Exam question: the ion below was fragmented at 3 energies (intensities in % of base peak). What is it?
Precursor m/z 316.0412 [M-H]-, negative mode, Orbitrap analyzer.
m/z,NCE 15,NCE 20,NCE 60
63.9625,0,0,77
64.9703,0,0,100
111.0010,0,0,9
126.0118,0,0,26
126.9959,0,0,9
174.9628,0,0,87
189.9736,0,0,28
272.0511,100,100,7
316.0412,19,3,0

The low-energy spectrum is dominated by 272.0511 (C12H15ClNO2S-), the high-energy spectrum by 64.9703 (HO2S-).
formula	C13H16ClNO4S
smiles	c1(S(=O)(=O)N2CCCCC2CC(=O)O)ccc(Cl)cc1
